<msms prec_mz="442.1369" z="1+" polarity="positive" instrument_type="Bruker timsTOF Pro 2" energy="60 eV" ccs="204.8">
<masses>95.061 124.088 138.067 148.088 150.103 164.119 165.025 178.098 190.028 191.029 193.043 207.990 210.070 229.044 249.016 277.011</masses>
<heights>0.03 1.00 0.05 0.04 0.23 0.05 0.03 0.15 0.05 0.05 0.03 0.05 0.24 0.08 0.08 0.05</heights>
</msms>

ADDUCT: [M+H]+
NEUTRAL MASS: 441.1293
PRECURSOR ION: C21H24N5O2S2+
FRAGMENTS: 210.070 C9H12N3OS+; 150.103 C8H12N3+; 124.088 C6H10N3+
FORMULA: C21H23N5O2S2
RDBE: 13
GROUPS: lactam; thioether; thiophene; pyrazole; pyrimidine
SMILES: C=CCn1c(SC2CCN(c3cc(C)nn3C)C2=O)nc2sc3c(c2c1=O)CCC3
